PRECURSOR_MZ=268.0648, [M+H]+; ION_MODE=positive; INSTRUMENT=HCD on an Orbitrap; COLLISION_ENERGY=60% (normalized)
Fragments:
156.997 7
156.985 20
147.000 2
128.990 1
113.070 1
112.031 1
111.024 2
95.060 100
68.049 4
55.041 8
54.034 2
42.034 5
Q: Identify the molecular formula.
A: C12H11ClFN3O
Q: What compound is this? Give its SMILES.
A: Cn1ccc(CNC(=O)c2ccc(F)cc2Cl)n1
